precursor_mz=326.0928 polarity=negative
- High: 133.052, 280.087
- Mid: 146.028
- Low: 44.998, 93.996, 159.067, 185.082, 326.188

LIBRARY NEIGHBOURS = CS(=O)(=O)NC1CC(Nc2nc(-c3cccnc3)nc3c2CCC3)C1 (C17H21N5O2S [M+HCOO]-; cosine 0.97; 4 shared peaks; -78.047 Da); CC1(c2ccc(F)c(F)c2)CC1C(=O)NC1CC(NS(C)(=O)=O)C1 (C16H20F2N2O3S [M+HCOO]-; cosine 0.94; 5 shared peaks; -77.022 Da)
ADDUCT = [M+HCOO]-
CANDIDATE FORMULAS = C11H15N5O2S (-0.2 ppm), C11H21ClNO3P (-0.6 ppm), C12H21Cl2NO2 (-1.2 ppm), C10H17ClFN3O3 (+1.2 ppm), C9H17FN3O4P (+1.9 ppm); 12 CHNOPSFCl formulas within 5 ppm
FORMULA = C11H15N5O2S
FRAGMENTS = 280.087 C11H14N5O2S-, 146.028 C5H8NO2S-, 133.052 C6H5N4-
SMILES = CS(=O)(=O)NC1CC(Nc2ncnc3[nH]ccc23)C1
INSTRUMENT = Orbitrap ID-X
COLLISION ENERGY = 20% (normalized)
